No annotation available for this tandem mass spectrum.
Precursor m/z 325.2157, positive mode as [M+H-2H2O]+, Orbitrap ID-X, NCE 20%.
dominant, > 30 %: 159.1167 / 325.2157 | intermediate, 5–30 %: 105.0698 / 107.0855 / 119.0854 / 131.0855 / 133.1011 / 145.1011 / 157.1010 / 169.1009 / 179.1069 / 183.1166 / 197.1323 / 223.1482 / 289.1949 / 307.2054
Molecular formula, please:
C22H32O4
Resolved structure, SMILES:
CC#CCC(C)C(O)C=CC1C(O)CC2CC(=CCCCC(=O)O)CC21
Library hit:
Iloprost
